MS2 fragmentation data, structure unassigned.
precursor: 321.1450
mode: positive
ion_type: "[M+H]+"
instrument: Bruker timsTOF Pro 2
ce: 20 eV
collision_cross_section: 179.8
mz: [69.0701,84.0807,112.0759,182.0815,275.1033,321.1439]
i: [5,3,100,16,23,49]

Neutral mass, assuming [M+H]+: 321.1450 - 1.0073 = 320.1377 Da.
There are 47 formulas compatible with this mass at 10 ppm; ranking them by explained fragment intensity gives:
C9H20N8O3S -0.6 ppm, 100%
C16H20N2O5 +1.6 ppm, 100%
C13H21FN2O6 -2.0 ppm, 100%
C11H21ClN6O3 +4.2 ppm, 100%
Result: C16H20N2O5 (+1.6 ppm, RDBE 8). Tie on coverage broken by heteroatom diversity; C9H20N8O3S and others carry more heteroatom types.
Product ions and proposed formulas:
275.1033 C14H15N2O4+, loss of ethanol (C2H6O)
182.0815 C9H12NO3+, loss of C7H9NO2
112.0759 C6H10NO+, loss of C10H11NO4
84.0807 C5H10N+, loss of C11H11NO5
69.0701 C5H9+, loss of C11H12N2O5
Substructures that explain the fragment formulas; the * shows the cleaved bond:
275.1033 *C(=O)c1cc(NC(=O)C2CCCCC(=O)N2)ccc1O
182.0815 *Nc1ccc(O)c(C(=O)OCC)c1
112.0759 *C1CCCCC(=O)N1
Structure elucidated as CCOC(=O)c1cc(NC(=O)C2CCCCC(=O)N2)ccc1O; its formula is C16H20N2O5.
